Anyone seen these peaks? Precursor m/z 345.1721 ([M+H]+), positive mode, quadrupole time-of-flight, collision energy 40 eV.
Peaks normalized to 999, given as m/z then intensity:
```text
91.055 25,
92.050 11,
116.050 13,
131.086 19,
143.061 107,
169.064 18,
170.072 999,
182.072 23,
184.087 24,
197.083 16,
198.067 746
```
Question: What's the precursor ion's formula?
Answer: C21H21N4O+
Question: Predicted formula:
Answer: C21H20N4O
Question: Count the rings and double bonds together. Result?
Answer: 14
Question: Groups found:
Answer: amide; aniline nitrogen; benzene ring
Question: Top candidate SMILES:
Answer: CC1CN(C(=O)c2cccc(Nc3cnccn3)c2)C1c1ccccc1
